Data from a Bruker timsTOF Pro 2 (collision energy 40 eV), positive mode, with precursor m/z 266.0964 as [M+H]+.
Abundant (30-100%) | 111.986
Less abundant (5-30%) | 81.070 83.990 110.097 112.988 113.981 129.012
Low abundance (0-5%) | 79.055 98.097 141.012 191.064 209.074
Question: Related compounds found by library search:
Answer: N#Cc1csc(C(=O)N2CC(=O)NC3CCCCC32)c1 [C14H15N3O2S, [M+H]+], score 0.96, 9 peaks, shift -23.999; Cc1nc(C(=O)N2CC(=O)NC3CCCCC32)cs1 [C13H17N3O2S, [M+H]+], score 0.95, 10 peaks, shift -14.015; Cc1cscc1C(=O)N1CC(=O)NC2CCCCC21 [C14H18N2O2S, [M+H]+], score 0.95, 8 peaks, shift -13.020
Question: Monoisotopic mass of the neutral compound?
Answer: 265.0885
Question: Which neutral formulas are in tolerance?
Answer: C9H16FN3O3S (-2.0 ppm), C12H15N3O2S (+2.4 ppm), C7H16ClN7S (+5.6 ppm), C7H15F4N3OS (+7.3 ppm), C13H16NO3P (+8.8 ppm); 23 CHNOPSFCl formulas within 10 ppm
Question: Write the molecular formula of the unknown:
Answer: C12H15N3O2S
Question: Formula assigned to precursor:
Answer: C12H16N3O2S+
Question: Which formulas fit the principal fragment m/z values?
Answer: 111.986 C4H2NOS+, 83.990 C3H2NS+, 81.070 C6H9+
Question: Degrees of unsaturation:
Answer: 7
Question: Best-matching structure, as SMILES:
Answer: O=C1CN(C(=O)c2cscn2)C2CCCCC2N1
